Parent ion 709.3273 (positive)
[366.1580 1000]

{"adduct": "[2M+Na]+", "neutral_mass": "343.1685", "formula": "C22H21N3O", "fragments": "366.1580 C22H21N3NaO+", "instrument": "Bruker timsTOF Pro 2", "collision_energy": "20 eV", "ccs": "270.2"}
